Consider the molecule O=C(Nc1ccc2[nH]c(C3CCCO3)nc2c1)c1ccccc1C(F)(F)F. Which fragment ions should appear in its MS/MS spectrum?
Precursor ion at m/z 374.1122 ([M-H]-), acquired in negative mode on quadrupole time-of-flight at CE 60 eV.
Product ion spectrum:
[145.027:100] [C7H4F3-] [198.067:98] [C11H8N3O-] [171.081:91] [201.091:46] [182.073:44] [C11H8N3-] [228.078:37] [C12H10N3O2-] [145.064:36] [157.064:32]
CCS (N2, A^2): 186.0
